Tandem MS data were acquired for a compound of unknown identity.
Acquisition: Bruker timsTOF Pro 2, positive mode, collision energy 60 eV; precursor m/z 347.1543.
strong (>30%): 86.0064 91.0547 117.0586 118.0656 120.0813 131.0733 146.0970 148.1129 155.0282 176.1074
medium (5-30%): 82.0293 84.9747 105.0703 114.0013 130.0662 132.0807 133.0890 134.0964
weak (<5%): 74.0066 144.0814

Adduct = [M+H]+
Formula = C17H22N4O2S
Smiles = n1sc(NC)c(C(=O)NCc2ccccc2N2CCOCC2)c1C
